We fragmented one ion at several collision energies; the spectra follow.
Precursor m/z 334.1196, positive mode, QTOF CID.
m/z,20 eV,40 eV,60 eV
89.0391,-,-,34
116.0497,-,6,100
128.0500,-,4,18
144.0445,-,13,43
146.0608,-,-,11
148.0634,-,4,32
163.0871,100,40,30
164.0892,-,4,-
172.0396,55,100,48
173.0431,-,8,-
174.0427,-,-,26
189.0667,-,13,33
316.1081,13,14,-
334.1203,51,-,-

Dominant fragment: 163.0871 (C9H11N2O+) at low energy, 116.0497 (C8H6N+) at high energy.
- PRECURSOR_TYPE: [M+H]+
- Fragment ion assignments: 316.1081 C19H14N3O2+; 189.0667 C10H9N2O2+; 174.0427 C9H6N2O2+; 172.0396 C10H6NO2+; 163.0871 C9H11N2O+; 148.0634 C8H8N2O+; 146.0608 C9H8NO+; 144.0445 C9H6NO+
- Write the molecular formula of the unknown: C19H15N3O3
- Enter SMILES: CCc1nc2cc(NC(=O)c3c[nH]c4ccccc4c3=O)ccc2o1
- Compound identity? N-(2-ethyl-1,3-benzoxazol-5-yl)-4-oxo-1,4-dihydroquinoline-3-carboxamide
